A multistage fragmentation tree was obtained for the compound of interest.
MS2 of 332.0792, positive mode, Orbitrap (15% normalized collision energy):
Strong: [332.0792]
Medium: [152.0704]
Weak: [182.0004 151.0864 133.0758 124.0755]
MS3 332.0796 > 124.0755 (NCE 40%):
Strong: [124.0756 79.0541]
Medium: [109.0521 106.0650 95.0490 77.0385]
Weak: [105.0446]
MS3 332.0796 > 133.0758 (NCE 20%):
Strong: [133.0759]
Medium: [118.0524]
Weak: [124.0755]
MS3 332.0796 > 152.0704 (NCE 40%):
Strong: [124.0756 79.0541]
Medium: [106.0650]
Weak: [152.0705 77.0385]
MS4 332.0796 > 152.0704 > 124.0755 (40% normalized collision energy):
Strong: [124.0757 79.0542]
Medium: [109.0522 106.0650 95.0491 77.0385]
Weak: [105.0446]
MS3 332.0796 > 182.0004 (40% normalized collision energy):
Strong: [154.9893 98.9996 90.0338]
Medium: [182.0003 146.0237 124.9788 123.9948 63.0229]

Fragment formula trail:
C16H15ClN3O3+ -(C8H6ClNO3)-> C8H9N2+
C16H15ClN3O3+ -(C8H10N2O)-> C8H5ClNO2+
Question: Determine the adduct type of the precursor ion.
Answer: [M+H]+
Question: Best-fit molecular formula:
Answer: C16H14ClN3O3
Question: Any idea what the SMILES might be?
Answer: CCc1ccc(C(=O)NN=Cc2cc3c(cc2Cl)OCO3)nc1
